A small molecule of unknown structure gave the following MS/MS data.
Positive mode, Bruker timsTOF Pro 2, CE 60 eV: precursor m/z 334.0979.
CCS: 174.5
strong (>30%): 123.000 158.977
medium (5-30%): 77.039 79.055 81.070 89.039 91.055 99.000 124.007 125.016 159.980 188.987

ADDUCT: [M+H]+
FORMULA: C15H21Cl2NO3
SMILES: COc1c(Cl)cc(Cl)cc1CNC1(CCO)CCOCC1
